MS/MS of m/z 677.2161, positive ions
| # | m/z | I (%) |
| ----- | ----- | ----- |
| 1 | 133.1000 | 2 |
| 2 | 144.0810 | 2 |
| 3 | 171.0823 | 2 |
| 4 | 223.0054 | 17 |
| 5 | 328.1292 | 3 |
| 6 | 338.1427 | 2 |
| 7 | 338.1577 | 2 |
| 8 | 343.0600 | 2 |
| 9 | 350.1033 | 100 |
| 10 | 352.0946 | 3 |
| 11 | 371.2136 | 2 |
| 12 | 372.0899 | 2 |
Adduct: [2M+Na]+
Formula: C15H21NO5S
Fragments: 350.1033 C15H21NNaO5S+
Smiles: CC(C)(C)CN(CC(=O)O)C(=O)c1ccc(S(C)(=O)=O)cc1
Instrument: Bruker timsTOF Pro 2
Collision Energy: 40 eV
Ccs: 251.5
